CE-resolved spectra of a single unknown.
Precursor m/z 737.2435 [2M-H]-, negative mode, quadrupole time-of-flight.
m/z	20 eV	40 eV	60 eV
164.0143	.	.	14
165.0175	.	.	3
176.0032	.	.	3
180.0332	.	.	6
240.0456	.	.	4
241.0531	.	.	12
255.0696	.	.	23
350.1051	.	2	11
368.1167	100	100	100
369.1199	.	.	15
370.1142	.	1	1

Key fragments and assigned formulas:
368.1167 C20H19ClN3O2-, 255.0696 C15H12ClN2-, 241.0531 C14H10ClN2-
From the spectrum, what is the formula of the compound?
C20H20ClN3O2
Best-matching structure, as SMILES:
c1(Cn2c(CN3CCCC3C(=O)O)nc3cc(Cl)ccc32)ccccc1
Identify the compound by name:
(2R)-1-[(1-benzyl-5-chloro-1H-1,3-benzodiazol-2-yl)methyl]pyrrolidine-2-carboxylic acid
